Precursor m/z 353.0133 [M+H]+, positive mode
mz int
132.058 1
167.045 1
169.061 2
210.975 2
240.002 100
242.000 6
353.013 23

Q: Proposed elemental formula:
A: C14H13BrN2O4
Q: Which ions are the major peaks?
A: 240.002 C10H11BrNO+
Q: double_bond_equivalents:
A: 9
Q: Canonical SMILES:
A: O1CCN(Cc2nc(C(=O)O)co2)Cc2ccc(Br)cc21
Q: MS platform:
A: Bruker timsTOF Pro 2
Q: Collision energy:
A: 20 eV
Q: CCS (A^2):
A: 174.2
